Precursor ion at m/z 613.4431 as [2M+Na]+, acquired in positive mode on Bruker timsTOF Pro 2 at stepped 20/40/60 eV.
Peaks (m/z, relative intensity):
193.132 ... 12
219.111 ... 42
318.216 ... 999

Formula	C16H29N3O2
Smiles	C1(C)CCCCN1C(=O)C(C)NC(=O)NC1CCCCC1
